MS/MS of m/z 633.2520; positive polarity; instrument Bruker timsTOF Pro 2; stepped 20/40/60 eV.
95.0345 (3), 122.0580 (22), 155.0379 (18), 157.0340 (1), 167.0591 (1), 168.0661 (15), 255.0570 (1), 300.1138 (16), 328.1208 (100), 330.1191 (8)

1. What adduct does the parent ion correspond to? [2M+Na]+
2. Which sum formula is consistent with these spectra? C14H19N5OS
3. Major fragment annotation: 328.1208 C14H19N5NaOS+; 122.0580 C5H9NNaO+
4. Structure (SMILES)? Cc1ccc(-n2nnnc2SC(C)C(=O)N(C)C)c(C)c1
